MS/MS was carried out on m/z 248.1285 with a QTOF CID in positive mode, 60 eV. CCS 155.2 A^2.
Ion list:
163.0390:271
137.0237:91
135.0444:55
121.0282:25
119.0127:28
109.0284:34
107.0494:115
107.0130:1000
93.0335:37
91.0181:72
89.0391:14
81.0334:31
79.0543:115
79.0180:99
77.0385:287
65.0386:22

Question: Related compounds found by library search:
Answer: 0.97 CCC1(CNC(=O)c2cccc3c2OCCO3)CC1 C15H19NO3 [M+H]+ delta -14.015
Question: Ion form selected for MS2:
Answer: [M+H]+
Question: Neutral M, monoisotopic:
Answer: 247.1208
Question: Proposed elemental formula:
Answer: C14H17NO3
Question: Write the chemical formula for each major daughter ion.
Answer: 163.0390 C9H7O3+; 107.0130 C6H3O2+; 77.0385 C6H5+
Question: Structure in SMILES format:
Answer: CC1(C)CCN1C(=O)c1cccc2c1OCCO2
